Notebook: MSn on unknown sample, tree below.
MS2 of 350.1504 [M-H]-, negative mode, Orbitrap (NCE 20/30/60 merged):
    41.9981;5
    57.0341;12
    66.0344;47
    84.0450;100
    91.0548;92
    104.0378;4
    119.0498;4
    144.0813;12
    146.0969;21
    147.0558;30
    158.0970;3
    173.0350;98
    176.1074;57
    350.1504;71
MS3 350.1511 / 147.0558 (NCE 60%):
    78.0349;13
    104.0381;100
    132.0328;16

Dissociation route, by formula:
C20H20N3O3-, minus C12H13NO2 gives C8H7N2O-
Question: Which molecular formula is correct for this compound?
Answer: C20H21N3O3
Question: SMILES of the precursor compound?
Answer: Cc1nc2cc(NC(=O)N3CCOC(Cc4ccccc4)C3)ccc2o1
